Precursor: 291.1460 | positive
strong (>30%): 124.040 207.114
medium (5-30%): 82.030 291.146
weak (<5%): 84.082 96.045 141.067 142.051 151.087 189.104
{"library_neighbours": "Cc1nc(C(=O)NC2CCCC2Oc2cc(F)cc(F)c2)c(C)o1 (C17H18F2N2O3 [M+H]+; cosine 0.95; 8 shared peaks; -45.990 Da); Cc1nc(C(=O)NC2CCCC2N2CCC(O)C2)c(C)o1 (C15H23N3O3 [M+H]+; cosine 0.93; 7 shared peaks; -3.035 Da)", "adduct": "[M+H]+", "neutral_mass": "290.1379", "formula": "C14H18N4O3", "precursor_ion": "C14H19N4O3+", "fragments": "207.114 C11H15N2O2+, 141.067 C6H9N2O2+, 124.040 C6H6NO2+, 82.030 C4H4NO+", "smiles": "Cc1nc(C(=O)NC2CCCC2Oc2cn[nH]c2)c(C)o1", "instrument": "Bruker timsTOF Pro 2", "collision_energy": "stepped 20/40/60 eV", "ccs": "169.7"}
